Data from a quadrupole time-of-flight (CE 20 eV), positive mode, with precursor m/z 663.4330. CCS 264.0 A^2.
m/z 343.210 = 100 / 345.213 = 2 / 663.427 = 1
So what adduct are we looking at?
[2M+Na]+
Neutral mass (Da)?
320.2212
What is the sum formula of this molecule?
C17H28N4O2
What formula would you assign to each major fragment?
343.210 C17H28N4NaO2+
